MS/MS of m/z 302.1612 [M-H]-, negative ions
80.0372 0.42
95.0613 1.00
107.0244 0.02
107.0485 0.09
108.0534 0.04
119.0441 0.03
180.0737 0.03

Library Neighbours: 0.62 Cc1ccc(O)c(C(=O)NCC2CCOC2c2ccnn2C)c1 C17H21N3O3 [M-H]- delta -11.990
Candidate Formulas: C15H21N5O2 (-3.5 ppm), C13H26N3O3P (-8.9 ppm), C12H24F3NO4 (+9.0 ppm); 16 CHNOPSFCl formulas within 10 ppm
Formula: C15H21N5O2
Fragments: 95.0613 C5H7N2-, 80.0372 C4H4N2-
Groups: ester; imidazole; pyrimidine
Smiles: CCOC(=O)c1cnc(NCCn2ccnc2CC)nc1C
Instrument: Bruker timsTOF Pro 2
Collision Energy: 60 eV
Ccs: 179.7
